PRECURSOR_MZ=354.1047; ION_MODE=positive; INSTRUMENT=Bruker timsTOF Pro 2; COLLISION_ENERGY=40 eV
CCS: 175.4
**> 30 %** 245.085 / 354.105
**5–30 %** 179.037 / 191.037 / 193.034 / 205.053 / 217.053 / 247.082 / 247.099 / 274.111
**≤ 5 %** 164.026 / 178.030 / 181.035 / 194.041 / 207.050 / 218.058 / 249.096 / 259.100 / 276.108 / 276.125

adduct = [M+H]+
neutral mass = 353.0965
precursor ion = C16H21ClN3O2S+
fragments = 274.111 C15H17ClN3+, 245.085 C14H14ClN2+, 205.053 C11H10ClN2+, 191.037 C10H8ClN2+, 179.037 C9H8ClN2+
formula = C16H20ClN3O2S
rdbe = 8
groups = aniline nitrogen; sulfonamide; benzene ring; pyridine; piperidine; aryl chloride
smiles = c1c(Cl)ccc2nccc(N3CCCC(CNS(C)(=O)=O)C3)c12
